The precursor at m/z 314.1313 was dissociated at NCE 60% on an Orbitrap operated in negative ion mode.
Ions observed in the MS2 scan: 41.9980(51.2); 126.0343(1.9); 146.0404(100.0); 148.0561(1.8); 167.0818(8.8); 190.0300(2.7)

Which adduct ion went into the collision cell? [M-H]-. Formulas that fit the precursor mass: C8H20F2N7O2P (+0.5 ppm), C17H18FN3O2 (+0.9 ppm), C15H23FNO3P (-4.4 ppm); 19 CHNOPSFCl formulas within 5 ppm. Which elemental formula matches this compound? C17H18FN3O2. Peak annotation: 167.0818 C8H11N2O2-, 41.9980 CNO-. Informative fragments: 41.9980 = cyanate. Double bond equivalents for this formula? 10. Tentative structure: NC(=O)C1(NC(=O)c2cnc3ccc(F)cc3c2)CCCCC1.
